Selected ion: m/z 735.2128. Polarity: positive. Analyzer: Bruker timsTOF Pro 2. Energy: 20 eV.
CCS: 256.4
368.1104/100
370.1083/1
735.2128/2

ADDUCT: [2M+H]+
FORMULA: C16H21N3O3S2
